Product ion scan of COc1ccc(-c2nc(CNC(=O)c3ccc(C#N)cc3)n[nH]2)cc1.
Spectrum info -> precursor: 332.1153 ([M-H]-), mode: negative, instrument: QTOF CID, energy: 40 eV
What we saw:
Ion m/z & Relative intensity & label \\
102.0343 & 28 & C7H4N- \\
118.0293 & 26 & C7H4NO- \\
131.0358 & 6 &  \\
145.0406 & 100 & C8H5N2O- \\
159.0443 & 33 &  \\
174.0695 & 4 &  \\
187.0622 & 3 & C9H7N4O- \\
188.0493 & 5 &  \\
189.0555 & 15 &  \\
317.0919 & 3 & C17H11N5O2- \\
318.0959 & 4 & C17H12N5O2- \\
